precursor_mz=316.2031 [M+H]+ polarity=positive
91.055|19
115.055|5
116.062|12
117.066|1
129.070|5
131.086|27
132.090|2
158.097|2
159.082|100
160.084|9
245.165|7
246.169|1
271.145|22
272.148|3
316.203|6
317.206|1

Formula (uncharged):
C18H25N3O2
Do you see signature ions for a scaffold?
91.055 = benzyl/tropylium
Translate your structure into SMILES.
CCNC(=O)N1CCC(NC(=O)c2ccc(C)c3c2CCC3)C1
Which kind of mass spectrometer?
Bruker timsTOF Pro 2
Energy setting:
20/40/60 eV combined
Collision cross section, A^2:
181.8
